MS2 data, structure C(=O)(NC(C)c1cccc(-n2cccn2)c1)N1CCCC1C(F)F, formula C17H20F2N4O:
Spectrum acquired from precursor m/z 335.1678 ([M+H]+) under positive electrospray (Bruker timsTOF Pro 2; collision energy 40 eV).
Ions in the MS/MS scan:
80.031 8 C2H4F2N+
102.072 8 C5H9FN+
103.055 4
117.071 4
122.078 82 C5H10F2N+
127.055 2
130.066 7 C6H9FNO+
143.074 2
144.082 14
145.079 7 C6H10FN2O+
148.058 7 C6H8F2NO+
154.066 3 C8H9FNO+
156.069 11 C7H9FN2O+
165.084 4 C6H11F2N2O+
171.093 100 C8H12FN2O+
214.098 18 C12H12N3O+
CCS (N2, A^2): 170.8
